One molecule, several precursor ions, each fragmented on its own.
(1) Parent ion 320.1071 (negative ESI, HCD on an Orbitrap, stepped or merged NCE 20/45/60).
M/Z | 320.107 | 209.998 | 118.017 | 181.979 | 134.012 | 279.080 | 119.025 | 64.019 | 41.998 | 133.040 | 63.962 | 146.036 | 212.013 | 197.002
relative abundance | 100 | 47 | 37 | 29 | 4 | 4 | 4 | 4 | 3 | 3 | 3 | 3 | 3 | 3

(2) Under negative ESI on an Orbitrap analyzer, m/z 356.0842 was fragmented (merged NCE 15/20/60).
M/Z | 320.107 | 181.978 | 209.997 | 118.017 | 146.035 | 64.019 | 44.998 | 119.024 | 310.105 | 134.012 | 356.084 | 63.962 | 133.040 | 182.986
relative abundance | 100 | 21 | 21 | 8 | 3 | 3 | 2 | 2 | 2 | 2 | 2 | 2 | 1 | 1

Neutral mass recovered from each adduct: 321.1144 from 320.1071 as [M-H]-; 321.1148 from 356.0842 as [M+Cl]-.
formula	C15H19N3O3S
fragments	from the [M+Cl]- precursor, 320.107 C15H18N3O3S-; 209.997 C7H4N3O3S-
smiles	Cc1noc2ncc(S(=O)(=O)NCCC3=CCCCC3)cc12
